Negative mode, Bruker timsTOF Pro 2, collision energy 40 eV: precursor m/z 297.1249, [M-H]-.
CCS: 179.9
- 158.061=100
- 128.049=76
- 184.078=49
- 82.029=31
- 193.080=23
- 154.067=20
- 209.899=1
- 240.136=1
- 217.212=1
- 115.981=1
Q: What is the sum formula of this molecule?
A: C17H18N2O3
Q: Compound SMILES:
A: CC(CN(C(=O)c1ccc2ncccc2c1)C1CC1)C(=O)O
Q: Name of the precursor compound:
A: 3-[N-cyclopropyl-1-(quinolin-6-yl)formamido]-2-methylpropanoic acid
